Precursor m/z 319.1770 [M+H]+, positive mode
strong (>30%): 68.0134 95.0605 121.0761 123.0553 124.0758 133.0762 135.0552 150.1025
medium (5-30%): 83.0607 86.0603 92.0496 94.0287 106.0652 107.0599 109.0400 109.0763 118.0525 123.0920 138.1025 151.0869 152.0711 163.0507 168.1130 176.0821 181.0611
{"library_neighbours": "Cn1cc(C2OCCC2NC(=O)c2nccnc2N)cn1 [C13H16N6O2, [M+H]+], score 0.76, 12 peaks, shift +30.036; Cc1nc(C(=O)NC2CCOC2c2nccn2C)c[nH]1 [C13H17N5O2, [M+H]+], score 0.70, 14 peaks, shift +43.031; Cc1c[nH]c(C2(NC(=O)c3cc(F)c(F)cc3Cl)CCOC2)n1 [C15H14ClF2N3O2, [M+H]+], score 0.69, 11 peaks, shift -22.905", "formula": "C16H22N4O3", "fragments": "150.1025 C8H12N3+, 133.0762 C8H9N2+, 124.0758 C7H10NO+, 95.0605 C5H7N2+, 68.0134 C3H2NO+", "groups": "amide; pyrazole", "smiles": "CCC(C)c1cc(C(=O)NC2CCOC2c2cnn(C)c2)on1", "name": "3-(butan-2-yl)-N-[(2R,3S)-2-(1-methyl-1H-pyrazol-4-yl)oxolan-3-yl]-1,2-oxazole-5-carboxamide", "instrument": "Bruker timsTOF Pro 2", "collision_energy": "40 eV", "ccs": "189.0"}
